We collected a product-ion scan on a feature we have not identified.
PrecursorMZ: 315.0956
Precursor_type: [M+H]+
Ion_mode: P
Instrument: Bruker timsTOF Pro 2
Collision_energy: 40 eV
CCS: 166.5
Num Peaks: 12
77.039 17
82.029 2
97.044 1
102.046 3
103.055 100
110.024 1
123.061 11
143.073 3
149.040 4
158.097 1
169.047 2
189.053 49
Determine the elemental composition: C14H13F3N2O3. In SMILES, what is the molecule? Cc1cc(C(=O)NCCc2ccc(OC(F)(F)F)cc2)on1.
